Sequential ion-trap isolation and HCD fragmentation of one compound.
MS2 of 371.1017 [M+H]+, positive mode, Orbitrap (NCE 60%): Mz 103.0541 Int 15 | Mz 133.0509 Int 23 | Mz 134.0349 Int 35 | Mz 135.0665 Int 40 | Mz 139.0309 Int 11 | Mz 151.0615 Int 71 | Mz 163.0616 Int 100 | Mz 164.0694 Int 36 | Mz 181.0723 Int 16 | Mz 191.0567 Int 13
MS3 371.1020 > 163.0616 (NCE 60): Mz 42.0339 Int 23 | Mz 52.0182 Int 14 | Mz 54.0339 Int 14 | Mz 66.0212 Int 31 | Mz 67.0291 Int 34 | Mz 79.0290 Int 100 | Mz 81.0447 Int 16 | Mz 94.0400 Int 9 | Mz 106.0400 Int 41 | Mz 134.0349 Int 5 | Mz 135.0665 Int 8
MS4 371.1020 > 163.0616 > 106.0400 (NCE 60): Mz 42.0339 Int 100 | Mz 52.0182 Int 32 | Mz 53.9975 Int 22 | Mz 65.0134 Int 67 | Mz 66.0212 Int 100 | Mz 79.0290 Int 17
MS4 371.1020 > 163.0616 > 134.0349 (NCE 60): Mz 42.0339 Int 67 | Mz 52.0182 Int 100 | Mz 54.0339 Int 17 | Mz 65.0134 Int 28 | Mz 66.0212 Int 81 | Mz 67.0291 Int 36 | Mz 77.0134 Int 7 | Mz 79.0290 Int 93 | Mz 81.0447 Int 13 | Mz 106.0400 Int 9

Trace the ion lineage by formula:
C17H16ClN6O2+ -(C10H9ClN2O)-> C7H7N4O+ -(C2H3NO)-> C5H4N3+
C17H16ClN6O2+ -(C10H9ClN2O)-> C7H7N4O+ -(CH3N)-> C6H4N3O+
- Which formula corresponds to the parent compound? C17H15ClN6O2
- Annotated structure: Cn1cnc2ncn(Cc3nc(CCc4ccc(Cl)cc4)no3)c(=O)c21
